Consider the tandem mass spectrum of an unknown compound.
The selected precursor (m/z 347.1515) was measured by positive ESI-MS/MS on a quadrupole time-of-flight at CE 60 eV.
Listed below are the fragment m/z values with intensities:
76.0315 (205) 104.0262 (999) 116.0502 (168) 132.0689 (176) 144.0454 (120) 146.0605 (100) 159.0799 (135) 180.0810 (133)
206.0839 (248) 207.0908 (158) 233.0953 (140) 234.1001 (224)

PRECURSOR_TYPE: [M+H]+
Computed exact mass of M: 346.1430
Looking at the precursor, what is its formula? C20H19N4O2+
For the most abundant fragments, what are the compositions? 206.0839 C14H10N2+; 132.0689 C8H8N2+; 76.0315 C6H4+
Fragment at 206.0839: C14H10N2+
Give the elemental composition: C20H18N4O2
Molecular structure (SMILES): O=C(Nc1cccc(-n2ccnc2)c1)c1ccc(C(=O)NC2CC2)cc1
Putative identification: N1-cyclopropyl-N4-[3-(1H-imidazol-1-yl)phenyl]benzene-1,4-dicarboxamide
